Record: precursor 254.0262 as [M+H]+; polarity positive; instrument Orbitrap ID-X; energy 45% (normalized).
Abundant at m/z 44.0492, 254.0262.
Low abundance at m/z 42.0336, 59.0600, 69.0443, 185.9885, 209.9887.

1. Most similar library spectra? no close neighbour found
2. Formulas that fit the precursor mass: C9H8ClN5S (+0.1 ppm), C11H5F2NO4 (+1.0 ppm), C9H7F4NOS (+1.9 ppm); 12 CHNOPSFCl formulas within 5 ppm
3. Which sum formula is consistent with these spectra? C9H8ClN5S
4. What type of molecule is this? Organoheterocyclic compounds > Benzothiadiazoles
5. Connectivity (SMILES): Clc1ccc2nsnc2c1NC1=NCCN1
6. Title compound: tizanidine
